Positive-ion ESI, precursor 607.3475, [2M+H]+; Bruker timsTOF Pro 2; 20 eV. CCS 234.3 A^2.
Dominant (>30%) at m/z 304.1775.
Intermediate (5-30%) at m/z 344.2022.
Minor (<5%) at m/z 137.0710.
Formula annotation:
C15H21N5O2
Resolved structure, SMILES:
Cc1nn(C)c(C)c1C(=O)N1CCCCCC1c1ncon1
